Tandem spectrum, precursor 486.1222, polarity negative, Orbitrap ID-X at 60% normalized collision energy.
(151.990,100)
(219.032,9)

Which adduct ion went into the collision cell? [M-H]-
Identify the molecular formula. C27H22ClN3O4
SMILES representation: C(c1ccccc1)N(Cc1ccc(C(=O)O)cc1)C(=O)c1nn(C)c2c1COc1ccc(Cl)cc1-2
Proper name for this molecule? Nidufexor
